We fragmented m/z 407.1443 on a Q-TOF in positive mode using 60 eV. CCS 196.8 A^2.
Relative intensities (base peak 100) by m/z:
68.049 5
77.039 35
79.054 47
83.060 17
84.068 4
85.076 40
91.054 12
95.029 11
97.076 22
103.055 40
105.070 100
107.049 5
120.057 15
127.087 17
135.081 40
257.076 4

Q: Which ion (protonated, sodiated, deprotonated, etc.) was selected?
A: [M+H]+
Q: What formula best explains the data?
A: C20H23FN2O4S
Q: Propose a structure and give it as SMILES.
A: CCc1ccccc1OCC(=O)N1CCN(S(=O)(=O)c2ccc(F)cc2)CC1
Q: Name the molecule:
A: 2-(2-ethylphenoxy)-1-[4-(4-fluorobenzenesulfonyl)piperazin-1-yl]ethan-1-one
